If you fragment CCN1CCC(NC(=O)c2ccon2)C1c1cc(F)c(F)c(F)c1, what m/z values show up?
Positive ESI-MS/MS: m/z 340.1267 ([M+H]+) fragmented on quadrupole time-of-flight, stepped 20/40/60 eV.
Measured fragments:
abundant [> 30 %]: 340.1276,228.0999 | less abundant [5–30 %]: 200.0683,199.0605,198.0530,183.0422,151.0361,145.0267,133.0455,96.0086 | low abundance [≤ 5 %]: 226.0843,182.0317,172.0391,171.0422
